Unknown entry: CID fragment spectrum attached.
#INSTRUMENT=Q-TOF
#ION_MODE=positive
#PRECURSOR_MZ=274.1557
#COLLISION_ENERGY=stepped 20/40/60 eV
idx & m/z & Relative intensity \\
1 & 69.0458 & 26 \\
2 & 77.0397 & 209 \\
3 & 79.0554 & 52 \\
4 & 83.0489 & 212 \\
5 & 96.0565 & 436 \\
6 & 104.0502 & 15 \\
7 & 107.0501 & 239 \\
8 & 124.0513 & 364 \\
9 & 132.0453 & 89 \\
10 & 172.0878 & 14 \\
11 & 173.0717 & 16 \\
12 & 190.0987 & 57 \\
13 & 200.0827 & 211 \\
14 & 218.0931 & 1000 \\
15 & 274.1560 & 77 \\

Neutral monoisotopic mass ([M+H]+): 274.1557 - 1.0073 = 273.1484 Da
Taking C15H19N3O2 from the 13 candidates at 10 ppm (+2.6 ppm error, RDBE 8).
Formulas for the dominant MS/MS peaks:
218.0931 C11H12N3O2+, loss of C4H8
200.0827 C11H10N3O+, loss of C4H10O
132.0453 C8H6NO+, loss of C7H14N2O
124.0513 C5H6N3O+, loss of C10H14O
107.0501 C7H7O+, loss of C8H13N3O
96.0565 C4H6N3+, loss of C11H14O2
77.0397 C6H5+, loss of C9H15N3O2; phenyl
Parts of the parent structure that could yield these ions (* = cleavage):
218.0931 *n1nccc1NC(=O)COc1ccccc1
124.0513 *CC(=O)Nc1ccnn1*
107.0501 *COc1ccccc1
77.0397 *c1ccccc1
The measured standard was N-[1-(butan-2-yl)-1H-pyrazol-5-yl]-2-phenoxyacetamide (C15H19N3O2), SMILES CCC(C)n1nccc1NC(=O)COc1ccccc1.
Chiral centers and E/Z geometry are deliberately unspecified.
